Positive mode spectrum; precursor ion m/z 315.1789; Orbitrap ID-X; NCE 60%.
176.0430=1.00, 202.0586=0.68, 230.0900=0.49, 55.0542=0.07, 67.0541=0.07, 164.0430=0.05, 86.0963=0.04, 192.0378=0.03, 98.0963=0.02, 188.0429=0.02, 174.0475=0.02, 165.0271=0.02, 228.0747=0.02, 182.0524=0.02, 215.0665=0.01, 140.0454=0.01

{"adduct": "[M+H]+", "neutral_mass": "314.1718", "formula": "C15H21F3N4", "smiles": "FC(F)(F)c1ccnc(N2CCC(N3CCCCC3)CC2)n1"}
